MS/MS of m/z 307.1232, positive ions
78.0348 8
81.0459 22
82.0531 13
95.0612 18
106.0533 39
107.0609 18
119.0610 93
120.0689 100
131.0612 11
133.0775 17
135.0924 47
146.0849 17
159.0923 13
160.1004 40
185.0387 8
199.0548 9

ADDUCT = [M+H]+
CANDIDATE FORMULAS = C9H21F3N4S2 (-0.2 ppm), C12H12F2N8 (+2.0 ppm), C14H18N4O2S (+2.9 ppm), C11H16F2N4O4 (+6.4 ppm), C11H19F5N2S (-9.8 ppm); 43 CHNOPSFCl formulas within 10 ppm
FORMULA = C14H18N4O2S
SMILES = CS(=O)(=O)c1ccc(N2CCCC(c3ncc[nH]3)C2)nc1
INSTRUMENT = Bruker timsTOF Pro 2
COLLISION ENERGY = 60 eV
CCS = 173.5
